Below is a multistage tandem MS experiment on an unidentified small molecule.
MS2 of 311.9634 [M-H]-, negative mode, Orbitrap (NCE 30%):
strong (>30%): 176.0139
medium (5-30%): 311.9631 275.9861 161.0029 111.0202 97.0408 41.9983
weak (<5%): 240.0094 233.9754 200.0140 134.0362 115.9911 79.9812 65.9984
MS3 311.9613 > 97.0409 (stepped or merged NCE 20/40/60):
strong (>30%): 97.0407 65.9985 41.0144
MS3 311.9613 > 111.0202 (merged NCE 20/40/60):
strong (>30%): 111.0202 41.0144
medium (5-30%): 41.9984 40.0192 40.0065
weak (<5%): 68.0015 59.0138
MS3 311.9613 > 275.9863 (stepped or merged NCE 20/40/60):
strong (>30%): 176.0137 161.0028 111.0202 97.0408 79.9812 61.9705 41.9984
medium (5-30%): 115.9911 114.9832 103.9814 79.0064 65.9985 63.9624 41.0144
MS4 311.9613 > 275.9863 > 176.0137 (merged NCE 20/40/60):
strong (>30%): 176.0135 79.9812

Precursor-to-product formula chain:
C8H8Cl2N3O4S- -(C4H3Cl2NO3S)-> C4H5N2O-
C8H8Cl2N3O4S- -(ClH)-> C8H7ClN3O4S- -(C4HClO)-> C4H6N3O3S-
Q: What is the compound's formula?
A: C8H9Cl2N3O4S
Q: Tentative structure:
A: Cc1onc(N)c1S(=O)(=O)NC(=O)C1CC1(Cl)Cl
